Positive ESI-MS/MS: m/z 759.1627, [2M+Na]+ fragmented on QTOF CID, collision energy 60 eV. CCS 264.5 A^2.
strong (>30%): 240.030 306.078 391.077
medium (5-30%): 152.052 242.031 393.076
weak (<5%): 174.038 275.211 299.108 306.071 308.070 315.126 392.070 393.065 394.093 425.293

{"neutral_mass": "368.0864", "formula": "C16H20N2O4S2", "fragments": "240.030 C8H11NNaO4S+; 152.052 C8H10NS+", "groups": "methoxy; sulfonamide; benzene ring; thiazole", "smiles": "c1(OC)cc(OC)cc(S(=O)(=O)NC2(c3nccs3)CCCC2)c1", "name": "3,5-dimethoxy-N-[1-(1,3-thiazol-2-yl)cyclopentyl]benzene-1-sulfonamide"}
